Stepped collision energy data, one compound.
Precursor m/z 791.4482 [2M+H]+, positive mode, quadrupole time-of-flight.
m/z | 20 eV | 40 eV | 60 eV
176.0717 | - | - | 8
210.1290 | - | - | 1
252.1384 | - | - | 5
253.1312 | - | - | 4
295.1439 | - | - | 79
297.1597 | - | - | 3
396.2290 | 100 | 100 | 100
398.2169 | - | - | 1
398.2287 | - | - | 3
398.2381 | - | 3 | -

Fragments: 396.2290 C23H30N3O3+, 295.1439 C18H19N2O2+
Formula: C23H29N3O3
Smiles: c1(CN2CCOC(C)C2)cccc(CNC(=O)c2ccc(C)c(NC(C)=O)c2)c1
